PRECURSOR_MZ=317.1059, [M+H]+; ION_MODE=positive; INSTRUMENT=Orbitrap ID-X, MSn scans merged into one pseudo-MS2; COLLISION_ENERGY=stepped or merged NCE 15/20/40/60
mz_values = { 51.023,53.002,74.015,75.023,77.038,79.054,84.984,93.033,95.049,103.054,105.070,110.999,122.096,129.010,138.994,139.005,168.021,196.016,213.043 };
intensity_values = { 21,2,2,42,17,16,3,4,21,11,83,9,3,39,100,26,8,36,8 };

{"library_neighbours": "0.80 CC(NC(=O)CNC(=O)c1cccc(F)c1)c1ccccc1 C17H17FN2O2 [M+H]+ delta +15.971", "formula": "C17H17ClN2O2", "fragments": "138.994 C7H4ClO+, 105.070 C8H9+, 75.023 C6H3+", "smiles": "CC(NC(=O)CNC(=O)c1cccc(Cl)c1)c1ccccc1"}
